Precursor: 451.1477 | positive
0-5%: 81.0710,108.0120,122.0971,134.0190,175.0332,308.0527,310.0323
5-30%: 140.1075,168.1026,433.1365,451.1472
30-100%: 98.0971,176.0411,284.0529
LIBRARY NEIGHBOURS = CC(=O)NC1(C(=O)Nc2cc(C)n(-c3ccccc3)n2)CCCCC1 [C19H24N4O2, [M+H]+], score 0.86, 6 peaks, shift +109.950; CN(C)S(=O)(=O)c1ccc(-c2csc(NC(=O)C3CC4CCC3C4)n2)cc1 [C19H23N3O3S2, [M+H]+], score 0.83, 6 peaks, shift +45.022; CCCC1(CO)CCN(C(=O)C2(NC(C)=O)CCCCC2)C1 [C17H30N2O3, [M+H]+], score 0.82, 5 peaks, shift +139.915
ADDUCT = [M+H]+
FORMULA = C20H26N4O4S2
NEUTRAL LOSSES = H2O (water) to 433.1365
SMILES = C(=O)(Nc1nc(-c2ccc(S(=O)(=O)N(C)C)cc2)cs1)C1(NC(C)=O)CCCCC1
INSTRUMENT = Bruker timsTOF Pro 2
COLLISION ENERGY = stepped 20/40/60 eV
CCS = 215.9
